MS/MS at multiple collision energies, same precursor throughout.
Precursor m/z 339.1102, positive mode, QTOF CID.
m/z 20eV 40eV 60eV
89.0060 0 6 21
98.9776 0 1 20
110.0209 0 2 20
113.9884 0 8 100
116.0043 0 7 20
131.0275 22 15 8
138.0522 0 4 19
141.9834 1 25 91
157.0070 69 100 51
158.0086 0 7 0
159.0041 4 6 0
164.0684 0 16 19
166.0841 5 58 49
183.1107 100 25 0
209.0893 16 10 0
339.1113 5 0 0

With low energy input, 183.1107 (C7H14F3N2+) is the prominent product ion; with high energy input, 113.9884 (C3H2N2OS+) is.
Selected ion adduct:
[M+H]+
Fragment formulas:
209.0893 C8H12F3N2O+, 183.1107 C7H14F3N2+, 166.0841 C7H11F3N+, 164.0684 C7H9F3N+, 157.0070 C5H5N2O2S+, 141.9834 C4H2N2O2S+, 138.0522 C5H7F3N+, 131.0275 C4H7N2OS+
Elemental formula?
C12H17F3N4O2S
SMILES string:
COc1cnc(NC(=O)NCC2CCN(CC(F)(F)F)C2)s1
